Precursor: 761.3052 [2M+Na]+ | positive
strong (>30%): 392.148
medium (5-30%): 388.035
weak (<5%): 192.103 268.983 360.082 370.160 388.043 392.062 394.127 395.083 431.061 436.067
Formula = C21H23NO5
Smiles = COc1cc2c(cc1OC)CN(C(=O)CCc1ccc(C(=O)O)cc1)CC2
Instrument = Bruker timsTOF Pro 2
Collision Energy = stepped 20/40/60 eV
Ccs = 264.1
